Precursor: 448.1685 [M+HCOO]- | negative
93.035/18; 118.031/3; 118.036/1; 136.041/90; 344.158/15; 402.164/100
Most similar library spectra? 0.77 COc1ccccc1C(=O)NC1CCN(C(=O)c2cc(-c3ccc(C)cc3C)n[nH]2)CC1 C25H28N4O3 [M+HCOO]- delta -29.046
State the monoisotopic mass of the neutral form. 403.1707
What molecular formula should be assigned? C21H23F2N3O3
Fragment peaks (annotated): 402.164 C21H22F2N3O3-; 344.158 C19H20F2N3O-; 136.041 C7H6NO2-; 93.035 C6H5O-
SMILES: NC(=O)c1ccc(OCC(=O)NC2CCN(Cc3ccc(F)c(F)c3)CC2)cc1
Instrument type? Bruker timsTOF Pro 2
Energy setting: stepped 20/40/60 eV
CCS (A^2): 201.2
